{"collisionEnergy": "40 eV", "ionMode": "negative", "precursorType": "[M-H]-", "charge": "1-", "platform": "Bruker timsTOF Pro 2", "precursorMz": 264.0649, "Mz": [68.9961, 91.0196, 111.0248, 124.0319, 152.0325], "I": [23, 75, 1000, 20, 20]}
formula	C11H11F4NO2
smiles	CC(Oc1ccc(F)cc1)C(=O)NCC(F)(F)F
